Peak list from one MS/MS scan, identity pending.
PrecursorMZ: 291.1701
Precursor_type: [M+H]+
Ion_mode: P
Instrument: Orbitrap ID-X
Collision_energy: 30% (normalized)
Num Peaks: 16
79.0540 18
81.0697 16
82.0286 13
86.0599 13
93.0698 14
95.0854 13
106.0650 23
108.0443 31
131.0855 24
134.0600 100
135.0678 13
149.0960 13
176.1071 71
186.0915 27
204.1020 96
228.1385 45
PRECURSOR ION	C16H23N2O3+
FORMULA	C16H22N2O3
RDBE	7
CLASS	Fatty amides
NAME	Phthoxazolin
SMILES	CC(=CC=CC=CCc1cnco1)C(O)C(C)(C)C(N)=O
REPORTED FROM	Streptomyces avermitilis, Streptomyces albus
